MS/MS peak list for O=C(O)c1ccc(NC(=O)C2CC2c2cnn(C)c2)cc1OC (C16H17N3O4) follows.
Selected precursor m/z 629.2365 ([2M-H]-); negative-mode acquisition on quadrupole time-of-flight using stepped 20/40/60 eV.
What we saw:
major [over 30%]: 314.116, 270.125
moderate [5 to 30%]: 122.061
minor [up to 5%]: 255.101
